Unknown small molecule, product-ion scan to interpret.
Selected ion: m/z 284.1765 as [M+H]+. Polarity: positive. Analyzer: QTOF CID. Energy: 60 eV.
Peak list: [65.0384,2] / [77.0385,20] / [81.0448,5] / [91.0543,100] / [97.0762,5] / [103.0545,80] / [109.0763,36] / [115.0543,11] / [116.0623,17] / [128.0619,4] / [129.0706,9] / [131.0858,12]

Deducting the [M+H]+ adduct from the precursor gives 284.1765 - 1.0073 = 283.1692 Da.
Of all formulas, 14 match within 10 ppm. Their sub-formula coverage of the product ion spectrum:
C14H22FN3O2 -1.3 ppm, 93%
C17H21N3O +2.7 ppm, 97%
C10H18FN9 +8.1 ppm, 97%
C17H21N3O and C10H18FN9 explain the fragments about equally well. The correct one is C17H21N3O (+2.7 ppm, RDBE 9).
Consistent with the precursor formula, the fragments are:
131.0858 C10H11+, loss of C7H11N3O
116.0623 C9H8+, loss of C8H14N3O
115.0543 C9H7+, loss of C8H15N3O
109.0763 C6H9N2+, loss of C11H13NO
103.0545 C8H7+, loss of C9H15N3O
91.0543 C7H7+, loss of C10H15N3O
77.0385 C6H5+, loss of C11H17N3O; phenyl
Possible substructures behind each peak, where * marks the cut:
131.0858 *C1(c2ccccc2)CCC1
109.0763 *CCc1nccn1C
77.0385 *c1ccccc1
ID: Cn1ccnc1CCNC(=O)C1(c2ccccc2)CCC1  FORMULA: C17H21N3O
